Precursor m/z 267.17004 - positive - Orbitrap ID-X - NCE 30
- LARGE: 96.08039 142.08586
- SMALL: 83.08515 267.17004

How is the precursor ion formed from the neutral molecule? [M+H]+
State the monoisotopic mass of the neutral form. 266.1630
Which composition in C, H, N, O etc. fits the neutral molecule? C14H22N2O3
What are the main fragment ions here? 142.08586 C7H12NO2+; 96.08039 C6H10N+; 83.08515 C6H11+
Q: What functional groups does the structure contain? carboxylic acid, urea, piperidine, pyrrolidine
Give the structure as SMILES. O=C(O)C1C2CCC(C2)N1C(=O)NC1CCCCC1
